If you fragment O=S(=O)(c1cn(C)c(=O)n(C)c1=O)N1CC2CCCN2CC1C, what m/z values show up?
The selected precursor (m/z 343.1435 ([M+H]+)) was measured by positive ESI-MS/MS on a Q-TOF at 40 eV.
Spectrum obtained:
large (above 30% of base peak): 84.081 [C5H10N+] | medium (5-30%): 81.058 [C5H7N+] 82.065 [C5H8N+] 96.081 [C6H10N+] 124.113 [C8H14N+] 139.124 [C8H15N2+] 343.145 [C14H23N4O4S+] | small (below 5%): 70.066 [C4H8N+] 72.081 [C4H10N+] 83.073 [C5H9N+] 110.098 [C7H12N+] 203.012 [C6H7N2O4S+]
